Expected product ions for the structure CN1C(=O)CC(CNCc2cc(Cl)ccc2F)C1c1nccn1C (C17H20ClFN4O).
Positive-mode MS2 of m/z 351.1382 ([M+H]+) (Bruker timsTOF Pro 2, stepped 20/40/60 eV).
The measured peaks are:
tall (above 30% of base peak) at m/z 149.072 [C8H9N2O+] 143.007 [C7H5ClF+] 121.077 351.138 [C17H21ClFN4O+] 83.061 [C4H7N2+].
medium (5-30%) at m/z 172.033 [C8H8ClFN+] 180.114 [C9H14N3O+] 320.097 [C16H16ClFN3O+].
short (below 5%) at m/z 95.061 [C5H7N2+] 106.053 98.061 [C5H8NO+] 192.114 [C10H14N3O+] 107.030 [C7H4F+] 110.061 [C6H8NO+].
CCS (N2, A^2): 179.5
